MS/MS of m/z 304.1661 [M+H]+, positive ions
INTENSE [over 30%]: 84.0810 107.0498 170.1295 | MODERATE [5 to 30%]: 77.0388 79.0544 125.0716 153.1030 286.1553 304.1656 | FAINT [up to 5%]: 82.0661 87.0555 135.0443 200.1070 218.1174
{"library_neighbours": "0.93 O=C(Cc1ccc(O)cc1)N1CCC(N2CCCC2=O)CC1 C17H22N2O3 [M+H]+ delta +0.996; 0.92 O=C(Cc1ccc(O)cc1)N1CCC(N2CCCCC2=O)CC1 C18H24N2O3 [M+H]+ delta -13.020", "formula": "C16H21N3O3", "neutral_losses": "H2O (water) to 286.1553", "smiles": "O=C(Cc1ccccc1O)N1CCC(N2CCNC2=O)CC1", "instrument": "Bruker timsTOF Pro 2", "collision_energy": "stepped 20/40/60 eV", "ccs": "166.9"}
